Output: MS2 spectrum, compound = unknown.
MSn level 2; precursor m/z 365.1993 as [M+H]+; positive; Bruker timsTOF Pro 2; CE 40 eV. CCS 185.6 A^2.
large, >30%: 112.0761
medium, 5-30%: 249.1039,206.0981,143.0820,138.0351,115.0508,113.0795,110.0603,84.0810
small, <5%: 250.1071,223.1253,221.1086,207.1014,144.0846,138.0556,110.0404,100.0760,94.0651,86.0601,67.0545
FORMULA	C18H25FN4O3
SMILES	CCN(C)C(=O)CNC(=O)N1CCC(C(=O)Nc2ccc(F)cc2)CC1
